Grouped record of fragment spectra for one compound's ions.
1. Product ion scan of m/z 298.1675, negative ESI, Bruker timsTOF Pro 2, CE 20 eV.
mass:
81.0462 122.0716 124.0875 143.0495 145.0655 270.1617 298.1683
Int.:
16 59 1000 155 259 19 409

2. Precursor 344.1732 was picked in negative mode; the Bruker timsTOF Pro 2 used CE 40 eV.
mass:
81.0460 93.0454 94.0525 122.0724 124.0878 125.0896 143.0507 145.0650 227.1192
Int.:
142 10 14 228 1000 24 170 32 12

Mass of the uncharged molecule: 299.1748 from 298.1675 as [M-H]-, 299.1750 from 344.1732 as [M+HCOO]-.
Anyone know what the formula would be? C16H21N5O. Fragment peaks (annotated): from the [M-H]- precursor, 145.0655 C10H9O-; 143.0495 C10H7O-; 124.0875 C6H10N3-; 122.0716 C6H8N3-. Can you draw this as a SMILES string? Cc1ccccc1CCC(=O)NC1CNCC1n1ccnn1. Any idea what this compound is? 3-(2-methylphenyl)-N-[(3R,4S)-4-(1H-1,2,3-triazol-1-yl)pyrrolidin-3-yl]propanamide.
